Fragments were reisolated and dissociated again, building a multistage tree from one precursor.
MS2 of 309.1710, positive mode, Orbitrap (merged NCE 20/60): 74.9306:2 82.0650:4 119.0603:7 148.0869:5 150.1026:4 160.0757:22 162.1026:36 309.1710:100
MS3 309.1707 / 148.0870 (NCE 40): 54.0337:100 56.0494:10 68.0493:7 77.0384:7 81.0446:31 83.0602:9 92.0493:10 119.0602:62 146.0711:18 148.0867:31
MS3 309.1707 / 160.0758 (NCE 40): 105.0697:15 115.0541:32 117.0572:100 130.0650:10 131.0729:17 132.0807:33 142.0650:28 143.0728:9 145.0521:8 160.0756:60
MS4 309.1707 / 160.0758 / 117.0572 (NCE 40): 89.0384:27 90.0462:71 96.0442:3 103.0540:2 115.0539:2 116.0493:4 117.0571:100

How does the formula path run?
C18H21N4O+, minus C10H11NO gives C8H10N3+
C18H21N4O+, minus C8H11N3 gives C10H10NO+, minus C2H3O gives C8H7N+
- Note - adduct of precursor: [M+H]+
- Elemental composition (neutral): C18H20N4O
- In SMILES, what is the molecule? O=c1cccc2n1CC1CC2CN(c2ccnc(C3CC3)n2)C1
